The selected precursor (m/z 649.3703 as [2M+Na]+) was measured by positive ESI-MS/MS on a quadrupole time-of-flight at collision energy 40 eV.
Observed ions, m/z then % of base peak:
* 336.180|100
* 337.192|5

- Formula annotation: C17H23N5O
